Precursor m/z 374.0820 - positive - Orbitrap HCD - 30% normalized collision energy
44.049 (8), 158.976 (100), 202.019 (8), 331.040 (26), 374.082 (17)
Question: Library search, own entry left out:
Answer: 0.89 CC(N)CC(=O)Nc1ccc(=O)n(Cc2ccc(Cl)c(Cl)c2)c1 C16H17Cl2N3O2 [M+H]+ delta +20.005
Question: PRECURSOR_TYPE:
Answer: [M+H]+
Question: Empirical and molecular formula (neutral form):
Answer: C19H17Cl2N3O
Question: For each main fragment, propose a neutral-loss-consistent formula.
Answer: 331.040 C17H13Cl2N2O+, 158.976 C7H5Cl2+, 44.049 C2H6N+
Question: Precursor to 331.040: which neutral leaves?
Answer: C2H5N
Question: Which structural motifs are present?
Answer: lactam, benzene ring, imidazole, aryl chloride
Question: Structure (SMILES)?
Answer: n1(Cc2ccc(Cl)c(Cl)c2)c(C2CC(=O)N(C)C2)nc2ccccc21
